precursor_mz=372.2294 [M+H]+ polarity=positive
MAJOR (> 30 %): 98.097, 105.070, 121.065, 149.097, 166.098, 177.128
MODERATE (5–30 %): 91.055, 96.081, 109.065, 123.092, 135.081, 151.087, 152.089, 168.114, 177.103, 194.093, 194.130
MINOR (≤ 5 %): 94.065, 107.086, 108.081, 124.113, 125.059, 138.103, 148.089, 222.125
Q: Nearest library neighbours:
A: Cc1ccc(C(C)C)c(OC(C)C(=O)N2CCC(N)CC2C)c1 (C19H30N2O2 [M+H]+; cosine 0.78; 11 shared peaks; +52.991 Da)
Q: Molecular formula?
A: C21H29N3O3
Q: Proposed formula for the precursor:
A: C21H30N3O3+
Q: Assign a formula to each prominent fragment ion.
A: 177.128 C12H17O+; 149.097 C10H13O+; 98.097 C6H12N+
Q: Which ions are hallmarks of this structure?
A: 91.055 = benzyl/tropylium
Q: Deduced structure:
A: Cc1ccc(C(C)C)c(OC(C)C(=O)N2CCCCCC2c2ncon2)c1
Q: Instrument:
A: Bruker timsTOF Pro 2
Q: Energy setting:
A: 40 eV
Q: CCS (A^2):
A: 189.1
